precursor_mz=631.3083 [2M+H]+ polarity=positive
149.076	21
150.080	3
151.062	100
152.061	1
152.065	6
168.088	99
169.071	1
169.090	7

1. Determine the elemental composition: C16H18FN5O
2. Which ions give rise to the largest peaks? 168.088 C6H10N5O+, 151.062 C6H7N4O+, 149.076 C10H10F+
3. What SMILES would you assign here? O=C(NC1CCCc2ccc(F)cc21)c1nc2n(n1)CCCN2
4. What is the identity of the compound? N-[(1R)-7-fluoro-1,2,3,4-tetrahydronaphthalen-1-yl]-4H,5H,6H,7H-[1,2,4]triazolo[1,5-a]pyrimidine-2-carboxamide
5. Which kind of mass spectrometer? Bruker timsTOF Pro 2
6. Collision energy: 60 eV
7. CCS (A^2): 263.6
